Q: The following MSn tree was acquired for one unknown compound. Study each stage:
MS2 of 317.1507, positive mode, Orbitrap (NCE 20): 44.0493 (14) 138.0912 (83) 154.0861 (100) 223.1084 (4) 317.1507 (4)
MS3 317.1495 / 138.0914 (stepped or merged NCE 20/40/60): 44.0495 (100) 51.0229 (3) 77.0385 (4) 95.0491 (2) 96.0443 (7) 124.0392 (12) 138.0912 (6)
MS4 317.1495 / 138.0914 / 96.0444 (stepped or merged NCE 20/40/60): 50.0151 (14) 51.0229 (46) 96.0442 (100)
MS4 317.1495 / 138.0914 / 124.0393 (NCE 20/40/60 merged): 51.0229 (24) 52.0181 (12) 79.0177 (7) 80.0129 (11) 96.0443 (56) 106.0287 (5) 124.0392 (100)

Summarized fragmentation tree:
C17H21N2O4+, minus C9H9NO3 gives C8H12NO+, minus C3H6 gives C5H6NO+
ADDUCT: [M+H]+
FORMULA: C17H20N2O4
SMILES: COc1ccc(NC(=O)NCCOc2ccccc2)c(OC)c1
